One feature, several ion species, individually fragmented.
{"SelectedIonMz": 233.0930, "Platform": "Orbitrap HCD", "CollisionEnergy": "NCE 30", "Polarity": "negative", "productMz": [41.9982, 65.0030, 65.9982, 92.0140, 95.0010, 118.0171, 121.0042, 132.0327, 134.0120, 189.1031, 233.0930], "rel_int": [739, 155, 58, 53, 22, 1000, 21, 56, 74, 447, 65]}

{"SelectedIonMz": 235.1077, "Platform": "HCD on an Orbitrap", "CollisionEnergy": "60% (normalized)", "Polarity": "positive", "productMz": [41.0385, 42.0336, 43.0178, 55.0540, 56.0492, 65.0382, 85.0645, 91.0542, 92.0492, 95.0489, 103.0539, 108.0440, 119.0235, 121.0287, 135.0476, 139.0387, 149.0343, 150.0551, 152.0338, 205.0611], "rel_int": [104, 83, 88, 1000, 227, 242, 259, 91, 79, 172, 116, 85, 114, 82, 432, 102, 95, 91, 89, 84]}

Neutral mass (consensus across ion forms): 234.1003 from 233.0930 as [M-H]-; 234.1004 from 235.1077 as [M+H]+
Question: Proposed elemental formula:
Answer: C12H14N2O3
Question: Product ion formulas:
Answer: from the [M-H]- precursor, 189.1031 C11H13N2O-; 134.0120 C6H2N2O2-; 132.0327 C7H4N2O-; 118.0171 C6H2N2O-
Question: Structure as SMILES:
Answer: CC(C)(C)Cc1noc2ncc(C(=O)O)cc12
